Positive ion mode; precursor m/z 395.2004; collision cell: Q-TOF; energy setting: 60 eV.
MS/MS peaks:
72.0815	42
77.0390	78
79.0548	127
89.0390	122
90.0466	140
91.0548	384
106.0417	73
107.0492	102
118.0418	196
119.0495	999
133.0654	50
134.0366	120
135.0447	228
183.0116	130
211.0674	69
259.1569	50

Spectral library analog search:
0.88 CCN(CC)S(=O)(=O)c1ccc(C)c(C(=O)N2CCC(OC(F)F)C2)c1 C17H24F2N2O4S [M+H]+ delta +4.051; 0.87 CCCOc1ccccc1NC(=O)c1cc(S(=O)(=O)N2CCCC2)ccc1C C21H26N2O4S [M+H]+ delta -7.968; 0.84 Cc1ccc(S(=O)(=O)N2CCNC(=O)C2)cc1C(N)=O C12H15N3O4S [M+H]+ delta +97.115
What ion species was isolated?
[M+H]+
Formula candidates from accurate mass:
C20H30N2O4S (+1.3 ppm), C13H27FN8O3S (+5.2 ppm), C18H33ClFN2O2P (-5.3 ppm), C12H27ClN10O3 (-6.3 ppm); 86 CHNOPSFCl formulas within 10 ppm
Formula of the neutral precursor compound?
C20H30N2O4S
Calculated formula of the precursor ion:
C20H31N2O4S+
Which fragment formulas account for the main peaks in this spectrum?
135.0447 C8H7O2+; 119.0495 C8H7O+; 91.0548 C7H7+
Molecular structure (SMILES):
c1(S(=O)(=O)N(CC)CC)ccc(C)c(C(=O)N2CCC3(CCCOC3)C2)c1
